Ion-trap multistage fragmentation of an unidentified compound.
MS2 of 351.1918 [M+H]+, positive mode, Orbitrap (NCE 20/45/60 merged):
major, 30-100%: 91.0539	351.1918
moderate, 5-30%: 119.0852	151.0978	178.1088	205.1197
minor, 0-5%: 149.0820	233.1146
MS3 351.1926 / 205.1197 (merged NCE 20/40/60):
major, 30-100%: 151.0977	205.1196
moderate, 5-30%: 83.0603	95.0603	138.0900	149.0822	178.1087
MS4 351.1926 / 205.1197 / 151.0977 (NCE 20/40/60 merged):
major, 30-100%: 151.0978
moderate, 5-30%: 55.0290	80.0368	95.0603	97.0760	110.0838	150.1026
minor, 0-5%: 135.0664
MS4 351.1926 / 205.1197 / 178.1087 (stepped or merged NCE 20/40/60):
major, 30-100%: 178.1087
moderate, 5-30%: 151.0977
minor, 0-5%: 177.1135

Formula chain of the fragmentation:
C19H23N6O+, minus C10H10O gives C9H13N6+, minus C2H2N2 gives C7H11N4+
C19H23N6O+, minus C10H10O gives C9H13N6+, minus CHN gives C8H12N5+
Q: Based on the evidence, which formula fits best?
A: C19H22N6O
Q: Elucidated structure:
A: CCC(C(=O)Nc1cnn(-c2ncc(N(C)C)cn2)c1)c1ccccc1
